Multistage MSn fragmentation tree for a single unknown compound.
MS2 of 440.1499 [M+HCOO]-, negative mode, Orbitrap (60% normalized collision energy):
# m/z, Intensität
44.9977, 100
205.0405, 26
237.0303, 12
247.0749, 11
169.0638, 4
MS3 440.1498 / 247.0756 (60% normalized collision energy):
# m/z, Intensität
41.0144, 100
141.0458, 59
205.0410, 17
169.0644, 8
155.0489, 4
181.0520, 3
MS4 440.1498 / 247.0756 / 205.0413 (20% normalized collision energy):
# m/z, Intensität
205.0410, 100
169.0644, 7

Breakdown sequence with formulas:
C22H23ClN5O3-, minus C10H11NO3 gives C12H12ClN4-, minus C2H4N gives C10H8ClN3-
Best-fit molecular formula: C21H22ClN5O
Suggested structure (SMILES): CC(NC(=O)N1CCn2c(Cc3ccccc3Cl)nnc2C1)c1ccccc1
